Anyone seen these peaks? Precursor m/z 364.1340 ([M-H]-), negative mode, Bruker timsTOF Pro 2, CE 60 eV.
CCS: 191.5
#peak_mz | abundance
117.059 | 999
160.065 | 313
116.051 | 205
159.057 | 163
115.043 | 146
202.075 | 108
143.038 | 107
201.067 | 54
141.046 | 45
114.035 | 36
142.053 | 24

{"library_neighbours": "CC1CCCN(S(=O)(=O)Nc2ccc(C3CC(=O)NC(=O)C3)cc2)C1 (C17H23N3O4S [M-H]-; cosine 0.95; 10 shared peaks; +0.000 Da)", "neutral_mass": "365.1409", "formula": "C17H23N3O4S", "name": "N-[4-(2,6-dioxopiperidin-4-yl)phenyl]-4-methylpiperidine-1-sulfonamide", "smiles": "CC1CCN(S(=O)(=O)Nc2ccc(C3CC(=O)NC(=O)C3)cc2)CC1"}
